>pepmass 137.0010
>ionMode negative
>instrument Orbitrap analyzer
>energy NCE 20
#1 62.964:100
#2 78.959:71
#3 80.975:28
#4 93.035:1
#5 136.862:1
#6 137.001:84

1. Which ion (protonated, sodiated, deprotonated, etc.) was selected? [M-H]-
2. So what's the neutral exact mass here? 138.0082
3. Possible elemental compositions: C3H7O4P (+0.6 ppm), C4H7ClO3 (-0.7 ppm)
4. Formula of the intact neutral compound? C3H7O4P
5. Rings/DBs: 1
6. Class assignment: Organic acids and derivatives > Organic phosphonic acids and derivatives > Organic phosphonic acids
7. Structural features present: epoxide
8. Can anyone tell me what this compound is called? Fosfomycin
9. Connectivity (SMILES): CC1OC1P(=O)(O)O
10. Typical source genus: Streptomyces
